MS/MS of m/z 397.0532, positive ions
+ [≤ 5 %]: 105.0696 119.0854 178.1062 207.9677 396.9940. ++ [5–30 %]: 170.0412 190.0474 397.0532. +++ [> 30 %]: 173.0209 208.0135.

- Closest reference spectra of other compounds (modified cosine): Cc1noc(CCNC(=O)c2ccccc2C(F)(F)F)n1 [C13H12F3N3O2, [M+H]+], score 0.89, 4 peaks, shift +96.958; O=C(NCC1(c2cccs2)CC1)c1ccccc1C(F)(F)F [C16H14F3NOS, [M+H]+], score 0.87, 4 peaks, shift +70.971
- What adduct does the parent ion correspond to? [M+H]+
- Mass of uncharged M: 396.0464
- Predicted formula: C16H11ClF6N2O
- Functional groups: amide; benzene ring; pyridine; trifluoromethyl; aryl chloride
- What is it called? Fluopyram
- SMILES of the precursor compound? O=C(NCCc1ncc(C(F)(F)F)cc1Cl)c1ccccc1C(F)(F)F
- Which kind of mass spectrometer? Orbitrap ID-X
- Energy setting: 20% (normalized)
